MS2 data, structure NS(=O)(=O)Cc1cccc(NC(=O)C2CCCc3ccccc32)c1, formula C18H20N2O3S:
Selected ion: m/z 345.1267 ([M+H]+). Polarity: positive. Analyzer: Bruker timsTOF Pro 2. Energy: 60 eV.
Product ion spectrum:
peak 129.070 100
peak 128.063 58
peak 91.055 53
peak 131.086 48
peak 127.055 22
peak 178.078 15
peak 93.058 12
peak 106.066 11
peak 115.055 11
peak 204.090 11
peak 220.113 11
peak 191.085 10
peak 203.087 9
peak 108.082 8
peak 179.085 8
peak 77.039 8
peak 193.096 8
peak 79.055 7
peak 116.062 6
peak 165.070 6
